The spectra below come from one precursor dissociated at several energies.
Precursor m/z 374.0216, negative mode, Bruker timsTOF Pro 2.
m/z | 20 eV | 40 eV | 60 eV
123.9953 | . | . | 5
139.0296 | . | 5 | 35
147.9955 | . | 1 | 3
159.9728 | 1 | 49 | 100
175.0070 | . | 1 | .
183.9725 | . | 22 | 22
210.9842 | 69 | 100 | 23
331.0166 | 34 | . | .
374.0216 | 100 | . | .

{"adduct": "[M-H]-", "fragments": "331.0166 C15H9Cl2N4O-; 210.9842 C9H5Cl2N2-; 139.0296 C9H3N2-", "formula": "C16H11Cl2N5O2", "smiles": "NC(=O)c1cccc(NC(=O)c2ccn(-c3ccc(Cl)c(Cl)c3)n2)n1", "name": "6-[1-(3,4-dichlorophenyl)-1H-pyrazole-3-amido]pyridine-2-carboxamide"}
